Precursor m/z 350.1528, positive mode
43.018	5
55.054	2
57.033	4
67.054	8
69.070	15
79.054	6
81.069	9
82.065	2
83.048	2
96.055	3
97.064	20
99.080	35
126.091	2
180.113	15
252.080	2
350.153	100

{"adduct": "[M+H]+", "candidate_formulas": "C14H27ClF3NOS (+0.4 ppm), C17H23N3O3S (-1.4 ppm), C10H26ClFN5O3P (+2.7 ppm); 32 CHNOPSFCl formulas within 5 ppm", "formula": "C17H23N3O3S", "fragments": "180.113 C9H14N3O+; 99.080 C6H11O+; 97.064 C6H9O+; 81.069 C6H9+; 79.054 C6H7+; 69.070 C5H9+; 67.054 C5H7+; 43.018 C2H3O+", "smiles": "c1(C)ccc(C)c(S(=O)(=O)Nc2cnn(CC3CCOCC3)c2)c1", "instrument": "Orbitrap ID-X", "collision_energy": "merged NCE 15/20/30/60"}
